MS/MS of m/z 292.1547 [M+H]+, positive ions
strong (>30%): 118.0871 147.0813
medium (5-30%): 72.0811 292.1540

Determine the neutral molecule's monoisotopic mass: 291.1471
Give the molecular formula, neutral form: C16H21NO4
Interpreted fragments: 147.0813 C10H11O+, 118.0871 C5H12NO2+, 72.0811 C4H10N+
What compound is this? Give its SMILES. CCN(C(=O)Cc1ccc2c(c1)CCCO2)C(C)C(=O)O
Instrument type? Bruker timsTOF Pro 2
Energy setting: 20 eV
CCS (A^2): 170.3
